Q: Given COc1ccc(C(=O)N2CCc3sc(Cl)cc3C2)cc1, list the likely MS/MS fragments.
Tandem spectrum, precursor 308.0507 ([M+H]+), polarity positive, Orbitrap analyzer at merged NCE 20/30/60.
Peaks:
Mass  Height  assignment
95.0487  6  C6H7O+
125.0593  5
131.0851  4
135.0436  100  C8H7O2+
151.0751  2
239.0702  3
248.0754  6
308.0507  20  C15H15ClNO2S+
